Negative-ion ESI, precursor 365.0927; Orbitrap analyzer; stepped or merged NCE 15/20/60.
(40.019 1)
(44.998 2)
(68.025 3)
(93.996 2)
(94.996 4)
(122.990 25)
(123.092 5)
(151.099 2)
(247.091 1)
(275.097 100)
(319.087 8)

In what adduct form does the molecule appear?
[M+HCOO]-
Which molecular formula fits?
C14H16N4O3S
In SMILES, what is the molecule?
O=C(O)c1cn(C2CCCN(C(=O)Cc3ccsc3)C2)nn1
